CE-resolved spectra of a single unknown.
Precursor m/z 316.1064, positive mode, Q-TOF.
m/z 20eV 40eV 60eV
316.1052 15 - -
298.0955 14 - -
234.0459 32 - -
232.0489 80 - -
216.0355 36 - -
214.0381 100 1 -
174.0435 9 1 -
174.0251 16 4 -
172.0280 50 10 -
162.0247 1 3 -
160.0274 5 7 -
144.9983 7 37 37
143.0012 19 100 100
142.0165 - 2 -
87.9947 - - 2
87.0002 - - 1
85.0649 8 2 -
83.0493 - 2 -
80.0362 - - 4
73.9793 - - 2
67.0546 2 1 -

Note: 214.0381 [C8H9ClN3O2+] is the top peak at low CE, replaced by 143.0012 [C5H4ClN2O+] once the energy is high.
Q: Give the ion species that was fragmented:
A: [M+H]+
Q: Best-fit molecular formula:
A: C13H18ClN3O4
Q: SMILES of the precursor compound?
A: C(CN(C(=O)c1nn(C)cc1Cl)C1CCOCC1)C(=O)O
Q: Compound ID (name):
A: 3-[1-(4-chloro-1-methyl-1H-pyrazol-3-yl)-N-(oxan-4-yl)formamido]propanoic acid
